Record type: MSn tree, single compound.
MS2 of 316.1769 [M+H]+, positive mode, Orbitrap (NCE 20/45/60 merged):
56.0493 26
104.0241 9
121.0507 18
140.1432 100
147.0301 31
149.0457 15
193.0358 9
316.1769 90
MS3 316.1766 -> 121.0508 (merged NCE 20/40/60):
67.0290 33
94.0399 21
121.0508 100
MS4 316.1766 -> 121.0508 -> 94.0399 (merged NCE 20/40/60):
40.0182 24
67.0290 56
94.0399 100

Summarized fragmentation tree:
C16H22N5O2+ -(C11H17NO2)-> C5H5N4+ -(CHN)-> C4H4N3+
1. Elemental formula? C16H21N5O2
2. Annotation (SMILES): C(C)(C)(C)C1CCN(C(=O)c2nc3cncnc3[nH]c2=O)CC1
